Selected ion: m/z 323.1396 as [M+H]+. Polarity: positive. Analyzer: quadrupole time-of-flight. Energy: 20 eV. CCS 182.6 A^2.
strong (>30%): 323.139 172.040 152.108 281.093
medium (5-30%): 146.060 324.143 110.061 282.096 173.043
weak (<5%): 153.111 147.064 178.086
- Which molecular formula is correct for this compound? C19H18N2O3
- Structure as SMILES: CCCOc1cccc(NC(=O)c2c[nH]c(=O)c3ccccc23)c1
